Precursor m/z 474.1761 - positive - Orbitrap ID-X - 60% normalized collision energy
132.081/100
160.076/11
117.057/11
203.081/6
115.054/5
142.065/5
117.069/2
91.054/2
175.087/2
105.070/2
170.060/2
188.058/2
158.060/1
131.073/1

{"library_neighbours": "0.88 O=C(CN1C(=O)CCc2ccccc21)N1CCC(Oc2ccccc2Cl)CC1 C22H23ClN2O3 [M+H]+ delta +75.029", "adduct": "[M+H]+", "neutral_mass": "473.1699", "candidate_formulas": "C19H31Cl2F6NO (+0.3 ppm), C28H28ClN3S (-0.9 ppm), C25H23N5O5 (-2.3 ppm); 136 CHNOPSFCl formulas within 5 ppm", "formula": "C25H23N5O5", "fragments": "160.076 C10H10NO+; 132.081 C9H10N+; 117.057 C8H7N+", "smiles": "c1c(-c2cc(C)oc2C)nc2onc(C)c2c1C(=O)NCc1cccc(C2(C)NC(=O)NC2=O)c1"}
